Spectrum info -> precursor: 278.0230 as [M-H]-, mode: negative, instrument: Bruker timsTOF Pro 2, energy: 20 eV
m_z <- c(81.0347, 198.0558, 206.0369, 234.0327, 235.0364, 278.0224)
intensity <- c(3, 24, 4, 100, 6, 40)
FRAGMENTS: 234.0327 C12H9ClNO2-; 206.0369 C11H9ClNO-; 198.0558 C12H8NO2-; 81.0347 C5H5O-
FORMULA: C13H10ClNO4
SMILES: Cc1ccc(C(=O)Nc2cc(Cl)cc(C(=O)O)c2)o1
NAME: 3-chloro-5-(5-methylfuran-2-amido)benzoic acid
